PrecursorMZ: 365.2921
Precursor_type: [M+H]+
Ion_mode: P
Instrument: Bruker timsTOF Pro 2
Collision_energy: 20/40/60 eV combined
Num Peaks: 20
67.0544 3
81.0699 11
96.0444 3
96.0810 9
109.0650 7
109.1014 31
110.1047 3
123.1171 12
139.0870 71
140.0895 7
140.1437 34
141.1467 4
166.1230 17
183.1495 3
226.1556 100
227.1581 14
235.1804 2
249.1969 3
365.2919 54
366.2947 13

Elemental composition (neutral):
C20H36N4O2
Which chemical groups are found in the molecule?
amide; tertiary amine; urea; piperidine; pyrrolidine
Name:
3,3-dimethyl-N-{1-[(propylcarbamoyl)methyl]piperidin-4-yl}-octahydrocyclopenta[b]pyrrole-1-carboxamide
Connectivity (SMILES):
CCCNC(=O)CN1CCC(NC(=O)N2CC(C)(C)C3CCCC32)CC1
